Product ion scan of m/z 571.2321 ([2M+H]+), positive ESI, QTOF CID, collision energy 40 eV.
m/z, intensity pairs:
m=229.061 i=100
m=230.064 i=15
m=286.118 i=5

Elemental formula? C15H15N3O3
Structural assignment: Cc1cc(C(=O)Nc2cccc(C(=O)NC3CC3)c2)no1
